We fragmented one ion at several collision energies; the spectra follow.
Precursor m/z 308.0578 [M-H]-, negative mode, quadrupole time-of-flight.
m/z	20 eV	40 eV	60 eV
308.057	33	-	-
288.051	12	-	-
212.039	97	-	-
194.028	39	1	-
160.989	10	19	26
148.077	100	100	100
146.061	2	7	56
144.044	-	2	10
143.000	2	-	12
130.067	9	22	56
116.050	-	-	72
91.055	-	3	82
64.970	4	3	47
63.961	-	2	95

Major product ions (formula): 288.051 C12H12F2NO3S-, 212.039 C9H10NO3S-, 194.028 C9H8NO2S-, 160.989 C3H4F3O2S-, 148.077 C9H10NO-, 146.061 C9H8NO-, 143.000 C3H5F2O2S-, 130.067 C9H8N-
What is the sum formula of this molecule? C12H14F3NO3S
What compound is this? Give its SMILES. O=S(=O)(CCC(F)(F)F)NC1c2ccccc2CC1O
